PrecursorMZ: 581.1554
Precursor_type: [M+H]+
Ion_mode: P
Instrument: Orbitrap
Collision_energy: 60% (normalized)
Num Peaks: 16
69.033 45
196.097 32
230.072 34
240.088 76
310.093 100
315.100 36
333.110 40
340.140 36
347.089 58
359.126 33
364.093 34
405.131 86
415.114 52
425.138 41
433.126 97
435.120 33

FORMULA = C23H26FN6O9P
SMILES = O1c2ccc(Nc3nc(Nc4cc(OC)c(OC)c(OC)c4)ncc3F)nc2N(COP(=O)(O)O)C(=O)C1(C)C
NAME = Fostamatinib
